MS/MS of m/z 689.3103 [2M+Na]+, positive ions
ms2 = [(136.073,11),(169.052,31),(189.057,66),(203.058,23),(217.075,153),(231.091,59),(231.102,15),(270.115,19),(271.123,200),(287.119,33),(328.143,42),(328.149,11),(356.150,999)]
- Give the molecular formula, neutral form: C16H20FN5O2
- Assign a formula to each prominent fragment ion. 356.150 C16H20FN5NaO2+, 217.075 C10H11FN2NaO+
- Rings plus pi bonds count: 9
- Suggested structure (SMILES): O=C(CN1CCC(O)(Cn2ccnn2)C1)NCc1ccccc1F
- MS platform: Bruker timsTOF Pro 2
- CE: 60 eV
- Collision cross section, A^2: 247.6
